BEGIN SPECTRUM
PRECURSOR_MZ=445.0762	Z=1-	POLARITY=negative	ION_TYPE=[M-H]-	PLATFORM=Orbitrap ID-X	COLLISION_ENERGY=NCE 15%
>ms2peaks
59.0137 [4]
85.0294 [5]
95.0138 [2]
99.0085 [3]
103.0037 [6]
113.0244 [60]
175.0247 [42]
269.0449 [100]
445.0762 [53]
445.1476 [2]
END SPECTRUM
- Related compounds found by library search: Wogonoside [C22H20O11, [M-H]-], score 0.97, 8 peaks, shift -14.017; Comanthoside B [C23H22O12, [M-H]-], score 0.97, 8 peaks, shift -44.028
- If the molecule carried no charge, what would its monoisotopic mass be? 446.0849
- Proposed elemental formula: C21H18O11
- Which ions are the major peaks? 269.0449 C15H9O5-, 175.0247 C6H7O6-, 113.0244 C5H5O3-, 103.0037 C3H3O4-, 85.0294 C4H5O2-, 59.0137 C2H3O2-
- NPClassifier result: Shikimates and Phenylpropanoids > Flavonoids > Flavones
- Name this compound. apigenin-7-O-glucuronide
- Canonical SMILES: c1cc(-c2cc(=O)c3c(O)cc(OC4OC(C(=O)O)C(O)C(O)C4O)cc3o2)ccc1O
- Organisms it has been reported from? Tanacetum parthenium, Scutellaria baicalensis, Scutellaria albida, Salvia fruticosa and 59 more
